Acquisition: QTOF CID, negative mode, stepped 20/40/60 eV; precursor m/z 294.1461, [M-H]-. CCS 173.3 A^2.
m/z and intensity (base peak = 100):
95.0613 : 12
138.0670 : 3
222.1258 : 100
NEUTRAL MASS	295.1532
FORMULA	C14H21N3O4
FRAGMENTS	222.1258 C11H16N3O2-; 138.0670 C6H8N3O-; 95.0613 C5H7N2-
SMILES	CCc1cc(C(=O)N(CCC(=O)O)CC2CCCO2)n[nH]1
